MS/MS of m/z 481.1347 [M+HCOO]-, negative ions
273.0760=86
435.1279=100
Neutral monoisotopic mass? 436.1369. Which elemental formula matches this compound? C21H24O10. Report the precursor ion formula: C22H25O12-. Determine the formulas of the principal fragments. 435.1279 C21H23O10-; 273.0760 C15H13O5-. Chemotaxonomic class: Flavonoid glycosides. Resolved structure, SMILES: O=C(CCc1ccc(O)cc1)c1c(O)cc(O)cc1OC1OC(CO)C(O)C(O)C1O. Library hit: Phlorizin. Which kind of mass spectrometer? Orbitrap ID-X. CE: 15% (normalized).
